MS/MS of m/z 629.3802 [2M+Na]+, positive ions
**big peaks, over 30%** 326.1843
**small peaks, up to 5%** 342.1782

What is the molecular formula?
C17H25N3O2
Label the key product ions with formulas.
326.1843 C17H25N3NaO2+
Instrument:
Bruker timsTOF Pro 2
Collision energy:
20 eV
Collision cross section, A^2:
247.1
